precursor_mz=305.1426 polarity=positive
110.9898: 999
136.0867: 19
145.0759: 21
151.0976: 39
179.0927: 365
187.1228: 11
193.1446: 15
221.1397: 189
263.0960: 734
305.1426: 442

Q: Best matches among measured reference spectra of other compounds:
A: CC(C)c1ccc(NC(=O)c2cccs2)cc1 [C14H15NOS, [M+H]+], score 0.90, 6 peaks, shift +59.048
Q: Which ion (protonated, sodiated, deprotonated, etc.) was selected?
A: [M+H]+
Q: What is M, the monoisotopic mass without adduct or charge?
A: 304.1358
Q: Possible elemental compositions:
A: C15H20N4OS (-1.5 ppm), C9H23Cl2FN6 (+2.6 ppm), C11H23ClF2N2O3 (-4.0 ppm); 17 CHNOPSFCl formulas within 5 ppm
Q: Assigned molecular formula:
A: C15H20N4OS
Q: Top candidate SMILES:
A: CC(C)n1cnnc1C1CCN(C(=O)c2cccs2)CC1
Q: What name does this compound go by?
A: 4-[4-(PROPAN-2-YL)-4H-1,2,4-TRIAZOL-3-YL]-1-(THIOPHENE-2-CARBONYL)PIPERIDINE
Q: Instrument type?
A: Orbitrap ID-X
Q: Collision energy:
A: NCE 30
